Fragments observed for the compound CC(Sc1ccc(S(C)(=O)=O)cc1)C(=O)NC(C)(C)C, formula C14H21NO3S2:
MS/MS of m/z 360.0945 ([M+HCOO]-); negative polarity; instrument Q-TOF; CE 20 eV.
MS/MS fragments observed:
30-100%: 186.989; 215.020; 314.089
0-5%: 171.012; 199.996
